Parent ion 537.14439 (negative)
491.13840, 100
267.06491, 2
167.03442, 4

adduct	[M+HCOO]-
formula	C20H28O14
fragments	491.13840 C20H27O14-; 167.03442 C8H7O4-
smiles	COc1cc(C(=O)OCC2OC(OC3(CO)OC(CO)C(O)C3O)C(O)C(O)C2O)ccc1O
name	6-O-Vanilloylsucrose
instrument	Orbitrap ID-X
collision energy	15% (normalized)
